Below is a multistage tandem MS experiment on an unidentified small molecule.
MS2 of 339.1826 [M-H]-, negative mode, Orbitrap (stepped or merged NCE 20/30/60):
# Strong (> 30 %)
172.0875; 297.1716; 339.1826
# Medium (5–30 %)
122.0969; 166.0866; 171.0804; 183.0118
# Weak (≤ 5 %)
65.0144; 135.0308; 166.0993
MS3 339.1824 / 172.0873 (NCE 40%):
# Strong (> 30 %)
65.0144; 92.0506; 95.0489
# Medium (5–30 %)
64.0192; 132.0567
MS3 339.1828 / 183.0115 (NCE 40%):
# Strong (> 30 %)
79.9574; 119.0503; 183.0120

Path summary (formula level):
C19H23N4O2-, minus C9H13NO2 gives C10H10N3-
1. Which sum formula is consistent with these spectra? C19H24N4O2
2. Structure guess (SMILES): CC(=O)NC1(C(=O)Nc2cc(C)n(-c3ccccc3)n2)CCCCC1
